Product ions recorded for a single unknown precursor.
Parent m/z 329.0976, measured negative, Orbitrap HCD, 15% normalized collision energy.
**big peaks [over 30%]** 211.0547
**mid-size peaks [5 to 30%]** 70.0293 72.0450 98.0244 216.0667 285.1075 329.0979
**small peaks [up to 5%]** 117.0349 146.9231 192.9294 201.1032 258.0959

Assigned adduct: [M-H]-. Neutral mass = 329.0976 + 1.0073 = 330.1049 Da.
Accurate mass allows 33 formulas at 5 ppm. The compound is C17H18N2O3S (+3.2 ppm, 10 rings plus double bonds).
Reading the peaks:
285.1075 C16H17N2OS-, loss of CO2
216.0667 C12H10NO3-, loss of C5H7NS
211.0547 C9H11N2O2S-, loss of C8H6O
201.1032 C12H13N2O-, loss of C5H4O2S
98.0244 C4H4NO2-, loss of C13H13NOS
72.0450 C3H6NO-, loss of C14H11NO2S
Cleaved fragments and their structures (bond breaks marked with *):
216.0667 *C(=O)NCC(C)(O)c1cc2ccccc2o1
211.0547 *C(C)(O)CNC(=O)NCc1cccs1
98.0244 *C(=O)NCC(*)(C)O
72.0450 *NCC(*)(C)O
Final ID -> CC(O)(CNC(=O)NCc1cccs1)c1cc2ccccc2o1 | C17H18N2O3S
